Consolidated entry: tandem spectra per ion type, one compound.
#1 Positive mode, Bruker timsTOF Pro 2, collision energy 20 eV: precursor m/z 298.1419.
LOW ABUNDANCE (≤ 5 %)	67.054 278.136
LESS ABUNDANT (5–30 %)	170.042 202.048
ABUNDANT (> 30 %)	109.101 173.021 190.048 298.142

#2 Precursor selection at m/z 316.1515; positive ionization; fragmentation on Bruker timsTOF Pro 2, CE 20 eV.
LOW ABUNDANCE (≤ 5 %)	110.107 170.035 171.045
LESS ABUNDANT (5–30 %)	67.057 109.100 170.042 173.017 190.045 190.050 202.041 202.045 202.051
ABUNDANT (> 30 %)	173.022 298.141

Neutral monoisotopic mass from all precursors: 315.1452 from 298.1419 as [M+H-H2O]+, 315.1442 from 316.1515 as [M+H]+.
Formula	C16H20F3NO2
Fragments	from the [M+H-H2O]+ precursor, 202.048 C9H7F3NO+; 190.048 C8H7F3NO+; 173.021 C8H4F3O+; 170.042 C8H6F2NO+; 109.101 C8H13+
Smiles	C1CCCCCC1(O)CNC(=O)c1ccccc1C(F)(F)F
